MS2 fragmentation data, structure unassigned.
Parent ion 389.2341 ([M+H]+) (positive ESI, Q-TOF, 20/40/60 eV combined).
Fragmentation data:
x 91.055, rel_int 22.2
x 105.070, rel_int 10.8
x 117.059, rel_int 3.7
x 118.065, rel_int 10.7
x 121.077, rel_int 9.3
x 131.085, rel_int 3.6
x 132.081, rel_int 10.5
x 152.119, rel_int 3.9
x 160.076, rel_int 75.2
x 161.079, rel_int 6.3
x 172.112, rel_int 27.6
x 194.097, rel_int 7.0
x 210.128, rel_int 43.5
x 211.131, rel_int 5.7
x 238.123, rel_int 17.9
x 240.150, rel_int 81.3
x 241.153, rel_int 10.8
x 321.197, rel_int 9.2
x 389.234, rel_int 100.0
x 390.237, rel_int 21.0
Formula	C24H28N4O
Groups	amide; tertiary amine; benzene ring; piperidine; pyrazole
Smiles	Cc1cc(C)cc(NC(=O)C(c2ccccc2)N2CCC(n3cccn3)CC2)c1
Name	N-(3,5-dimethylphenyl)-2-phenyl-2-[4-(1H-pyrazol-1-yl)piperidin-1-yl]acetamide
